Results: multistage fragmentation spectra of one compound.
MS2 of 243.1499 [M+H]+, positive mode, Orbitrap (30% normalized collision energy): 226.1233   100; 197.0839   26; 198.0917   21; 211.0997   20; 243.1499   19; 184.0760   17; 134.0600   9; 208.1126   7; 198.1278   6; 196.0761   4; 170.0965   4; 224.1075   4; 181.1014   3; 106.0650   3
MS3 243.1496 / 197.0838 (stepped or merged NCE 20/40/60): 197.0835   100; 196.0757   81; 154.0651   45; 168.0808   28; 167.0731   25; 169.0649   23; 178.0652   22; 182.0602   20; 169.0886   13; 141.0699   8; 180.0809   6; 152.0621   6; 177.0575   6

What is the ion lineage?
C15H19N2O+, minus C2H8N gives C13H11NO+
1. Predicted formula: C15H18N2O
2. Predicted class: Quinolines and derivatives / Quinolones and derivatives
3. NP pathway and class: Alkaloids; Pseudoalkaloids
4. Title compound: Huperzine A
5. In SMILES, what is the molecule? CC=C1C2C=C(C)CC1(N)c1ccc(=O)[nH]c1C2
6. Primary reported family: Lycopodiaceae
